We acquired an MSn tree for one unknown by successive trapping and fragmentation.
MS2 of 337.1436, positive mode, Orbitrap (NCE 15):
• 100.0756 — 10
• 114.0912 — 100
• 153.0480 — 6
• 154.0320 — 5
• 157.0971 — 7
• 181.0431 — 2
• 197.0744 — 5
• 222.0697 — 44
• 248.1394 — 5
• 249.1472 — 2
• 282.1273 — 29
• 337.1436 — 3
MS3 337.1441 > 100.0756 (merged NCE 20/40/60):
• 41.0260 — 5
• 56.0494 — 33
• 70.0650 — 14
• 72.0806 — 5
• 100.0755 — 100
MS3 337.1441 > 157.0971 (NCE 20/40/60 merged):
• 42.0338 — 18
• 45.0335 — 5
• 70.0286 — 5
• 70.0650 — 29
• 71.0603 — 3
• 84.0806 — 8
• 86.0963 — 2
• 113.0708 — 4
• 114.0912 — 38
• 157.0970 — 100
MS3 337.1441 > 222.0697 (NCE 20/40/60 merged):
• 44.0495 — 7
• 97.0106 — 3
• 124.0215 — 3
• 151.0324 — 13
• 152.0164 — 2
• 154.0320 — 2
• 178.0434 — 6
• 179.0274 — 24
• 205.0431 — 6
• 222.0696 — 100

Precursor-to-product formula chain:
C14H21N6O2S+ -(C9H11N5OS)-> C5H10NO+
C14H21N6O2S+ -(C7H8N4S)-> C7H13N2O2+
1. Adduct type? [M+H]+
2. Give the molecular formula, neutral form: C14H20N6O2S
3. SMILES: Cc1sc(-n2cnnn2)c(C(=O)NCCN2CCOCC2)c1C
